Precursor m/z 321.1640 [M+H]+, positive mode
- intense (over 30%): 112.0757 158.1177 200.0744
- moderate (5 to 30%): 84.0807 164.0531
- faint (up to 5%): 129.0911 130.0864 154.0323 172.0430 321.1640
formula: C17H24N2O2S
fragments: 200.0744 C9H14NO2S+; 164.0531 C9H10NS+; 158.1177 C8H16NO2+; 112.0757 C6H10NO+; 84.0807 C5H10N+
diagnostic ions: 84.0807 = tetrahydropyridinium (piperidine type)
smiles: CCOC(=O)C1CCCN(C(=S)Nc2cc(C)cc(C)c2)C1
instrument: Orbitrap ID-X
collision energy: 30% (normalized)
